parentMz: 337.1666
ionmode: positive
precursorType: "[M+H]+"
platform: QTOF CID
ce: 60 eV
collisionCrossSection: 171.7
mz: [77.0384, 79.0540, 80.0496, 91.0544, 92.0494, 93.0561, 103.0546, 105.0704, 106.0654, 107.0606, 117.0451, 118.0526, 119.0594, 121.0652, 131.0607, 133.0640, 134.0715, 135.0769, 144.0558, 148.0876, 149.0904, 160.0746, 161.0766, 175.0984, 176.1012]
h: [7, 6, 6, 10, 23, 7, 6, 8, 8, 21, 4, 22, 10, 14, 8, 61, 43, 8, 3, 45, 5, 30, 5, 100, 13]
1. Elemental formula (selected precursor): C19H21N4O2+
2. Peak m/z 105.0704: C8H9+
3. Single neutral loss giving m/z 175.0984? C10H10O2
4. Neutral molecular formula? C19H20N4O2
5. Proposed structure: n1(C)cnnc1-c1ccccc1NC(=O)CCc1cccc(OC)c1
